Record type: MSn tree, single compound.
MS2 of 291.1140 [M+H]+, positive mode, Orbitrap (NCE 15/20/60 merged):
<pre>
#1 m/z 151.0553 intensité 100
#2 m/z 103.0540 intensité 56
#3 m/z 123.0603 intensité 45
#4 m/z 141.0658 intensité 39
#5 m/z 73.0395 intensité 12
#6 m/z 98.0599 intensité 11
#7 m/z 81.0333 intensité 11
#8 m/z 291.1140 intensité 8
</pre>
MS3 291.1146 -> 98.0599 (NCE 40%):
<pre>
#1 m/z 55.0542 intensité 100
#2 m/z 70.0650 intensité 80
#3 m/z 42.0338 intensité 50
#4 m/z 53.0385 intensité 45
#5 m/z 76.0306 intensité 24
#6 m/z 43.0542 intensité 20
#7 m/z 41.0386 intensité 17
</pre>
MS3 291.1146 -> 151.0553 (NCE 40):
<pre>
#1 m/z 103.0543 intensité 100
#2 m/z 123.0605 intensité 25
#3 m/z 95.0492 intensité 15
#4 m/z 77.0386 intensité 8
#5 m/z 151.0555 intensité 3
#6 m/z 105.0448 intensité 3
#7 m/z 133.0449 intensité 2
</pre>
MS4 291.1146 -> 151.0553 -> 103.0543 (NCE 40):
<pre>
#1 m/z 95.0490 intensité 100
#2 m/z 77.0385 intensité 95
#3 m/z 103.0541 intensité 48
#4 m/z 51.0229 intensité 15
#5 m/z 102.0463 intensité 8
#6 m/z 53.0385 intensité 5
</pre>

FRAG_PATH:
C15H16FN2O3+ -(C10H8FNO2)-> C5H8NO+
C15H16FN2O3+ -(C6H8N2O2)-> C9H8FO+ -(CHFO)-> C8H7+
formula: C15H15FN2O3
smiles: O=C(NCc1ccoc1)NC1CCOc2ccc(F)cc21
